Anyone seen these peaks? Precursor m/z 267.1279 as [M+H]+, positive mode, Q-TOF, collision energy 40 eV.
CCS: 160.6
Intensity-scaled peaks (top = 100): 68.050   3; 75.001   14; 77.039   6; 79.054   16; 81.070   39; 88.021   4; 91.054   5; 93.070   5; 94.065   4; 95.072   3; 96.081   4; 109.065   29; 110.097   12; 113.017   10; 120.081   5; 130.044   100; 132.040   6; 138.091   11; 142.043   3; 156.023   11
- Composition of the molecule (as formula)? C12H18N4OS
- Which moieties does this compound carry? amide; secondary amine; piperidine
- Give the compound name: N-(5-ethyl-1,3,4-thiadiazol-2-yl)-6-azaspiro[2.5]octane-1-carboxamide
- SMILES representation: CCc1nnc(NC(=O)C2CC23CCNCC3)s1
